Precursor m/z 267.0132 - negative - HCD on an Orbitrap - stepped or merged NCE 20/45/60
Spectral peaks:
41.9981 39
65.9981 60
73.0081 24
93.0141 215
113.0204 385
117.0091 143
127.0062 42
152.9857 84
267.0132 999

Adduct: [M-H]-
Formula: C12H7ClF2N2O
Fragments: 152.9857 C6H2ClN2O-, 127.0062 C5H4ClN2-, 117.0091 C6HN2O-, 113.0204 C6H3F2-, 93.0141 C6H2F-, 41.9981 CNO-
Smiles: O=C(Nc1ccc(Cl)nc1)c1ccc(F)c(F)c1
